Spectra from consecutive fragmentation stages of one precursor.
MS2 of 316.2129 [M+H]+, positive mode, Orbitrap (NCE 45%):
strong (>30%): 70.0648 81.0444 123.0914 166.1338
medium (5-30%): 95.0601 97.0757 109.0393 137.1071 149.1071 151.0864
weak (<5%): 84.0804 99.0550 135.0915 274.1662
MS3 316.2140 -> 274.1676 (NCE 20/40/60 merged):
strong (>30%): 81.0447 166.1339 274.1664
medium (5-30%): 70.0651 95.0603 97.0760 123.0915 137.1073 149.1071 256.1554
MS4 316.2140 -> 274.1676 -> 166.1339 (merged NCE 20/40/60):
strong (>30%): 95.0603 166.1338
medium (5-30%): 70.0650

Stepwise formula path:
C17H26N5O+ -(C3H6)-> C14H20N5O+ -(C5H4N2O)-> C9H16N3+
- From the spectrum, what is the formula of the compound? C17H25N5O
- Compound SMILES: CC(C)n1ccc(CC(=O)N2CCCC(c3ccnn3C)C2)n1
